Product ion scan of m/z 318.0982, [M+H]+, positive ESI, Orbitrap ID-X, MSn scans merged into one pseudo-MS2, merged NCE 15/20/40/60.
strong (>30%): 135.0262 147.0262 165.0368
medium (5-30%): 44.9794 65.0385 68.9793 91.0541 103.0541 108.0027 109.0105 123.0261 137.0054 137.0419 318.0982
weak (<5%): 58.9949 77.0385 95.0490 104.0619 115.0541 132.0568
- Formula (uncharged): C17H19NOS2
- Which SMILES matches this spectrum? CCSc1ccccc1C(=O)NCC1(c2ccsc2)CC1
